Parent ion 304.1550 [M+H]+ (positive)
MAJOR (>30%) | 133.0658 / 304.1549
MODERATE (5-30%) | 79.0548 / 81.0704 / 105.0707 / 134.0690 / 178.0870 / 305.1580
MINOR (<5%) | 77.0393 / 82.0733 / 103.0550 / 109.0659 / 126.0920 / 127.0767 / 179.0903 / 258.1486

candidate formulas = C10H18F5N5 (-1.7 ppm), C17H21NO4 (+2.2 ppm), C18H17N5 (-2.2 ppm), C11H22N5O3P (+5.6 ppm); 23 CHNOPSFCl formulas within 10 ppm
formula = C17H21NO4
fragments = 178.0870 C10H12NO2+, 133.0658 C9H9O+, 81.0704 C6H9+
smiles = O=C(Cc1ccc2c(c1)CCO2)NC1CCC(C(=O)O)CC1
name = 4-[2-(2,3-dihydro-1-benzofuran-5-yl)acetamido]cyclohexane-1-carboxylic acid
instrument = Bruker timsTOF Pro 2
collision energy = 20/40/60 eV combined
ccs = 180.2
